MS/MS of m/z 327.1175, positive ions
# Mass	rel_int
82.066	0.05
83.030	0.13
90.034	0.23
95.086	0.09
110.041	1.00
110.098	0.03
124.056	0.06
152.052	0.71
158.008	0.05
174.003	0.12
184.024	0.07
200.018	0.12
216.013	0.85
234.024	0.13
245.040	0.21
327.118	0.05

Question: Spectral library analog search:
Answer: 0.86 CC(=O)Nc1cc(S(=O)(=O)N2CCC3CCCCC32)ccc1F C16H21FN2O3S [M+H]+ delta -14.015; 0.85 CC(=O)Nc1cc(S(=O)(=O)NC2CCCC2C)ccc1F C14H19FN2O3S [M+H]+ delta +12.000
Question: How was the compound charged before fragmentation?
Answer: [M+H]+
Question: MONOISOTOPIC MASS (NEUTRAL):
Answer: 326.1100
Question: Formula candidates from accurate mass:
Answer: C15H19FN2O3S (+0.6 ppm), C12H18ClF3N4O (-5.8 ppm), C7H18ClF3N6O3 (+6.5 ppm); 64 CHNOPSFCl formulas within 10 ppm
Question: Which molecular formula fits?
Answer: C15H19FN2O3S
Question: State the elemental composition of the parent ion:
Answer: C15H20FN2O3S+
Question: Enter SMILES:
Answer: CC(=O)Nc1cc(S(=O)(=O)NC2CC2C2CCC2)ccc1F
Question: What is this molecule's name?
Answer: rac-N-(5-{[(1R,2S)-2-cyclobutylcyclopropyl]sulfamoyl}-2-fluorophenyl)acetamide
Question: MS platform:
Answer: Bruker timsTOF Pro 2
Question: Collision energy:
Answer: 20/40/60 eV combined
Question: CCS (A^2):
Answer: 184.3
